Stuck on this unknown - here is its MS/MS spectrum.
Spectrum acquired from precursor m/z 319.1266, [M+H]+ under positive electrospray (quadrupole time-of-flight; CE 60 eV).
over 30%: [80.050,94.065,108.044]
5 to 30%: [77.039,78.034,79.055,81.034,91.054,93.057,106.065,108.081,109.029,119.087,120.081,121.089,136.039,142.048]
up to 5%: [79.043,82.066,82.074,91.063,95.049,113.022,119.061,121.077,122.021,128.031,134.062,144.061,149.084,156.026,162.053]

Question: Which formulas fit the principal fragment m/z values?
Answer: 136.039 C7H6NO2+, 109.029 C6H5O2+, 108.081 C7H10N+, 108.044 C6H6NO+, 106.065 C7H8N+, 94.065 C6H8N+, 81.034 C5H5O+, 80.050 C5H6N+
Question: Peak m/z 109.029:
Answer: C6H5O2+
Question: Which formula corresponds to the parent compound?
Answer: C14H17F3N2O3
Question: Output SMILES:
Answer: CC1(C)CN(C(=O)c2ocnc2C2CC2)CC(C(F)(F)F)O1
